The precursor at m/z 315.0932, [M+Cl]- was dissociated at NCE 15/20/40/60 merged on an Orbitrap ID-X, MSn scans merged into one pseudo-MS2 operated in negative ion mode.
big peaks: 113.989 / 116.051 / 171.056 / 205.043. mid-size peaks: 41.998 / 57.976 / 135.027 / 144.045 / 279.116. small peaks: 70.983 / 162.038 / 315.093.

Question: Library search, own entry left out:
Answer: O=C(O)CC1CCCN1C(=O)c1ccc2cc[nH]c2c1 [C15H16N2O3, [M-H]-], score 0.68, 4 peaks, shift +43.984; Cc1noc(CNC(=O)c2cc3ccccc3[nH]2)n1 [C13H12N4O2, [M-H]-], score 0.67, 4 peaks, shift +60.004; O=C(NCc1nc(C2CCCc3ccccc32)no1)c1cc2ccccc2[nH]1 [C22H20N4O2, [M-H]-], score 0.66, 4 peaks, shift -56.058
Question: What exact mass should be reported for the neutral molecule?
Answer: 280.1245
Question: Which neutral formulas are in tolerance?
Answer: C11H18F2N2O4 (+1.2 ppm), C13H22ClFO3 (-1.3 ppm), C14H20N2O2S (-2.7 ppm), C15H21O3P (+3.5 ppm), C14H17F5 (-4.4 ppm); 10 CHNOPSFCl formulas within 5 ppm
Question: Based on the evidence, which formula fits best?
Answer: C14H20N2O2S
Question: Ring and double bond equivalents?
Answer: 6
Question: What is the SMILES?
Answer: CC(C)(C)OC(=O)NC(Cc1ccccc1)C(N)=S
